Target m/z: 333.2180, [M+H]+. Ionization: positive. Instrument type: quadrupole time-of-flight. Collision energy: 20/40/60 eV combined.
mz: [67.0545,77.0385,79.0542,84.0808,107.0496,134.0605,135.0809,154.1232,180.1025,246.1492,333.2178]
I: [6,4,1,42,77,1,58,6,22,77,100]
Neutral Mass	332.2100
Formula	C19H28N2O3
Precursor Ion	C19H29N2O3+
Smiles	CCOc1ccc(CC(=O)NC2CCCC2N2CCC(O)C2)cc1
